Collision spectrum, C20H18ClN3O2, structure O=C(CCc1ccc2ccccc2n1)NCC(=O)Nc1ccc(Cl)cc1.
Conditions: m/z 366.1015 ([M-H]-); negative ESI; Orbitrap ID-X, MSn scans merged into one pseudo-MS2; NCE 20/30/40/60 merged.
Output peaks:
126.0116 64 C6H5ClN-
142.0662 5 C10H8N-
183.0331 100 C8H8ClN2O-
239.0824 4 C14H11N2O2-
366.1012 11 C20H17ClN3O2-
